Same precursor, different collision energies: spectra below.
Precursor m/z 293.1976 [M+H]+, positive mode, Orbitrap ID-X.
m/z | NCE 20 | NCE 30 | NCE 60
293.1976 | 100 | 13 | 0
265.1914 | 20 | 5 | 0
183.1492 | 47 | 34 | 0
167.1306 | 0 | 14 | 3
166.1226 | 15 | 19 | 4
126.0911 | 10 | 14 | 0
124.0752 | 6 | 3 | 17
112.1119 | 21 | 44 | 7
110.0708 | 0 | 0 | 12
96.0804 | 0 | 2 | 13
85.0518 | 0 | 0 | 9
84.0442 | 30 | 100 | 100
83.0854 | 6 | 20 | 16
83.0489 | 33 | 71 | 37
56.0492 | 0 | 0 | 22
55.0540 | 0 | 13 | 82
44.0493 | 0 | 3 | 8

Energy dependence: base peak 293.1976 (C15H25N4O2+) at low CE -> 84.0442 (C4H6NO+) at high CE.
Question: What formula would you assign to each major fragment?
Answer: 167.1306 C10H17NO+, 166.1226 C10H16NO+, 126.0911 C7H12NO+, 124.0752 C7H10NO+, 112.1119 C7H14N+, 110.0708 C5H8N3+, 96.0804 C6H10N+, 84.0442 C4H6NO+
Question: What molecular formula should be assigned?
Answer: C15H24N4O2
Question: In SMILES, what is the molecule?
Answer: O=C1C(n2cc(CCCO)nn2)CCN1C1CCCCC1
